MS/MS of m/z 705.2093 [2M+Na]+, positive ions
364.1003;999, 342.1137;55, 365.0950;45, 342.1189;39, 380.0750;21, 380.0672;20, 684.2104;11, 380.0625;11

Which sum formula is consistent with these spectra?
C14H14F3N5O2
MS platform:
Bruker timsTOF Pro 2
CE:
20 eV
Collision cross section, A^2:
236.4
